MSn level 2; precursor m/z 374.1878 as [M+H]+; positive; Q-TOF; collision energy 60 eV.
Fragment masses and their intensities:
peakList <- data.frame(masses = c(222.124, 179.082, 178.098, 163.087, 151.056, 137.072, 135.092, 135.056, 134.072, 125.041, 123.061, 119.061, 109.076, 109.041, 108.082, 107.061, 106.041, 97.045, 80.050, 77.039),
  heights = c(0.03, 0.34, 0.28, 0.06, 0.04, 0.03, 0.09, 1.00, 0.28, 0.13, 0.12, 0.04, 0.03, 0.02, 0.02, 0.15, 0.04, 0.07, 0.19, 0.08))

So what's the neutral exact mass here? 373.1802
MolecularFormula: C20H24FN3O3
Which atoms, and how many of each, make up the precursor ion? C20H25FN3O3+
Key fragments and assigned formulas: 125.041 C7H6FO+, 123.061 C8H8F+, 107.061 C6H7N2+
Structure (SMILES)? CCn1nc2c(c1C(=O)N1CCOc3ccc(F)cc3C1)CC(C)OC2C
